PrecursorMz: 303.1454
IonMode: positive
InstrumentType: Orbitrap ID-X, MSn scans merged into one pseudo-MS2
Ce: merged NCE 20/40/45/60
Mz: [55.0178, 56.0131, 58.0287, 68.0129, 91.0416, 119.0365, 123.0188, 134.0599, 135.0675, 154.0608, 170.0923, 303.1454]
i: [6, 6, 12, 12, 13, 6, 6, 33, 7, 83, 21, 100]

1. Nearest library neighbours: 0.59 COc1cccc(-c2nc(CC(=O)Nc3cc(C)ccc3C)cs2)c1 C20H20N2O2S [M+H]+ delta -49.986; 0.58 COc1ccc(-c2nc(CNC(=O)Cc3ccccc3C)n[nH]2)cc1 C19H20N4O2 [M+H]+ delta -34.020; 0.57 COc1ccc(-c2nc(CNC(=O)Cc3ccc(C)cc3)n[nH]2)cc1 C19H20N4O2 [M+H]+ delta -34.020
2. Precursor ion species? [M+H]+
3. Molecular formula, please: C15H18N4O3
4. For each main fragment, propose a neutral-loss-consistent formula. 170.0923 C7H12N3O2+; 154.0608 C6H8N3O2+; 134.0599 C8H8NO+; 123.0188 C5H3N2O2+; 119.0365 C7H5NO+; 91.0416 C6H5N+
5. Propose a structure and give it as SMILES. CCN(N=Cc1ccc(OC)cc1)c1cc(=O)n(C)c(=O)[nH]1
